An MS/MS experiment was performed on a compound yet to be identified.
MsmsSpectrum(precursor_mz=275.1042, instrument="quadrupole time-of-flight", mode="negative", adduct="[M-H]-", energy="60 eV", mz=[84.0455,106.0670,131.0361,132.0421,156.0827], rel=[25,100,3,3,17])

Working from [M-H]-: M = 275.1042 + 1.0073 = 276.1115 Da.
Mass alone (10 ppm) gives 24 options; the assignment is C14H16N2O4, error +1.7 ppm, RDBE 8.
Top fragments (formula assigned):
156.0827 C11H10N-, loss of C3H5NO4
106.0670 C7H8N-, loss of C7H7NO4
84.0455 C4H6NO-, loss of C10H9NO3
The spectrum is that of 4-methyl-3-[1-(methylcarbamoyl)cyclopropaneamido]benzoic acid, C14H16N2O4, SMILES CNC(=O)C1(C(=O)Nc2cc(C(=O)O)ccc2C)CC1.
